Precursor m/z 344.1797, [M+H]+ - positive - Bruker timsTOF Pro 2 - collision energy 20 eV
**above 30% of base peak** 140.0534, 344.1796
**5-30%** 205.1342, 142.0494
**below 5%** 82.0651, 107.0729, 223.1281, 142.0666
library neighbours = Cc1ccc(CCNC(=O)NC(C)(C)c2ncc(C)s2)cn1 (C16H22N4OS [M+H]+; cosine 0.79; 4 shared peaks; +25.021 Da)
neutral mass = 343.1718
formula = C19H25N3OS
precursor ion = C19H26N3OS+
fragments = 205.1342 C12H17N2O+, 140.0534 C7H10NS+, 82.0651 C5H8N+
smiles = CC(C)c1ncc(CN2CCC(NC(=O)c3ccccc3)CC2)s1
